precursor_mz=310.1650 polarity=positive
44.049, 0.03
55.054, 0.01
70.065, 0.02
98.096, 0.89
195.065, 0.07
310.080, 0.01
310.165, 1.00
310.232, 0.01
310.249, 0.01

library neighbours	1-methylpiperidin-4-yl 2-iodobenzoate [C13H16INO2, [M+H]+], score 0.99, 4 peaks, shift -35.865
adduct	[M+H]+
candidate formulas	C12H19F4N5 (+0.2 ppm), C16H23NO5 (+0.3 ppm), C10H24N5O4P (+3.7 ppm), C17H19N5O (-4.0 ppm); 12 CHNOPSFCl formulas within 5 ppm
formula	C16H23NO5
smiles	COc1cc(C(=O)OC2CCN(C)CC2)cc(OC)c1OC
name	1-methylpiperidin-4-yl 3,4,5-trimethoxybenzoate
instrument	Orbitrap ID-X
collision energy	20% (normalized)
